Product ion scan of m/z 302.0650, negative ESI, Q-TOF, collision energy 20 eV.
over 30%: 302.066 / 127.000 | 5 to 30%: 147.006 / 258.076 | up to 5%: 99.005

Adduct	[M-H]-
Formula	C13H12F3NO4
Smiles	CC1CN(C(=O)c2cc(F)c(F)c(O)c2F)CC1C(=O)O
